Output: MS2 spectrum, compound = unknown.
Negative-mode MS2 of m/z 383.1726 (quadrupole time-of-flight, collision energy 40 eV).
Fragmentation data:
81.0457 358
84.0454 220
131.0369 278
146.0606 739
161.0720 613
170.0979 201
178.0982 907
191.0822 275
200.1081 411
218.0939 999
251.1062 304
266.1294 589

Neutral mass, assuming [M-H]-: 383.1726 + 1.0073 = 384.1799 Da.
10 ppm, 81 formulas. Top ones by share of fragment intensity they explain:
C20H24N4O4 +0.3 ppm, 100%
C15H25ClN8O2 +2.5 ppm, 100%
C14H25N8O3P +3.0 ppm, 100%
Tie-break: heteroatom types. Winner C20H24N4O4 (+0.3 ppm, RDBE 11); runner-up C15H25ClN8O2 needs more element kinds.
Annotated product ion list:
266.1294 C16H16N3O-, loss of C4H7NO3
218.0939 C11H12N3O2-, loss of C9H11NO2
200.1081 C13H14NO-, loss of C7H9N3O3
178.0982 C9H12N3O-, loss of C11H11NO3
161.0720 C9H9N2O-, loss of C11H14N2O3
146.0606 C9H8NO-, loss of C11H15N3O3
81.0457 C4H5N2-, loss of C16H18N2O4
Which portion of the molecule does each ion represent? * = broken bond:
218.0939 *C(=O)C1CCC(=O)N(C)C1c1cnn(C)c1
81.0457 *c1cnn(C)c1
Best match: CN(Cc1ccc(C(=O)O)cc1)C(=O)C1CCC(=O)N(C)C1c1cnn(C)c1 [C20H24N4O4]
